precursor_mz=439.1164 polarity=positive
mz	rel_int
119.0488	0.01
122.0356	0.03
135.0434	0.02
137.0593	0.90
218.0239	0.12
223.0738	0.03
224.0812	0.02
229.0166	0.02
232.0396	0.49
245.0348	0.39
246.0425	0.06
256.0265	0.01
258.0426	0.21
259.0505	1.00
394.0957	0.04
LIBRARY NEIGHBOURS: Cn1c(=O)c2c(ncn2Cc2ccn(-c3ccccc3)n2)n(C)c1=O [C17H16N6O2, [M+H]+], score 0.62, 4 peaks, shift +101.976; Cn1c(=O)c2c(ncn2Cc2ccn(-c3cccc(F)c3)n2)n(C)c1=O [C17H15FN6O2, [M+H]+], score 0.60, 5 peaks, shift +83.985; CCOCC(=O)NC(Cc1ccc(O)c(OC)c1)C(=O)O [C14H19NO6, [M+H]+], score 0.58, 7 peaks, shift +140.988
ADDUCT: [M+H]+
FORMULA: C22H19ClN4O4
FRAGMENTS: 394.0957 C21H17ClN3O3+, 258.0426 C13H9ClN3O+, 246.0425 C12H9ClN3O+
SMILES: COc1cc(CNc2ccc(Cl)c(-c3nc4ncccc4o3)c2)ccc1OCC(N)=O
INSTRUMENT: Orbitrap ID-X
COLLISION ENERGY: 60% (normalized)
